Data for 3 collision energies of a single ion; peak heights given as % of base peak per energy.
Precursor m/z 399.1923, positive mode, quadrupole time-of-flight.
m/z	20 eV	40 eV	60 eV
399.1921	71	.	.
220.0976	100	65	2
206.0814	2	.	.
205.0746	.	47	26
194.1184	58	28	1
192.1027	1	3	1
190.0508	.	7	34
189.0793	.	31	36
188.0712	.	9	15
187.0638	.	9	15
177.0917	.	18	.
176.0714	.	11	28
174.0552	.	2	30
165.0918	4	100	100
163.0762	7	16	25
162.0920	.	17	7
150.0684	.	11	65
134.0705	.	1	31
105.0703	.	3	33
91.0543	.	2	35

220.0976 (C12H14NO3+) is most intense at low collision energy but is overtaken by 165.0918 (C10H13O2+) at high collision energy.
What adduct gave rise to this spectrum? [M+H]+. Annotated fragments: 220.0976 C12H14NO3+, 194.1184 C11H16NO2+, 190.0508 C10H8NO3+, 189.0793 C11H11NO2+, 188.0712 C11H10NO2+, 187.0638 C11H9NO2+, 177.0917 C11H13O2+, 176.0714 C10H10NO2+. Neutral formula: C22H26N2O5. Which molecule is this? N-[2-(2,3-dihydro-1,4-benzodioxin-6-yl)ethyl]-6,7-dimethoxy-1,2,3,4-tetrahydroisoquinoline-2-carboxamide. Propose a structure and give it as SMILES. COc1cc2c(cc1OC)CN(C(=O)NCCc1ccc3c(c1)OCCO3)CC2.
